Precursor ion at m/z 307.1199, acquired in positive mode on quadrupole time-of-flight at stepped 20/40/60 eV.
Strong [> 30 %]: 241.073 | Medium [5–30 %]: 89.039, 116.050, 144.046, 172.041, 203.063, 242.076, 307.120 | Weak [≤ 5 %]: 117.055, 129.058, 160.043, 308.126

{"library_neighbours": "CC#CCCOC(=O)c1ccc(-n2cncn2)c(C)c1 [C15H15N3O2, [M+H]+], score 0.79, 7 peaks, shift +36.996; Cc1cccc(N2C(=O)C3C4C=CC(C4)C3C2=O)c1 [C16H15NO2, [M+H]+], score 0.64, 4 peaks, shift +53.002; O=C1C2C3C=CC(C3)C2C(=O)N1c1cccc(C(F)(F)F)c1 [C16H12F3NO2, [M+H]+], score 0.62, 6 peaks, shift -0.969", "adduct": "[M+H-H2O]+", "formula": "C17H16N4O3", "groups": "carboxylic acid; amide; benzene ring", "smiles": "c1(-n2ccnn2)cccc(NC(=O)C2C3C=CC(C3)C2C(=O)O)c1"}
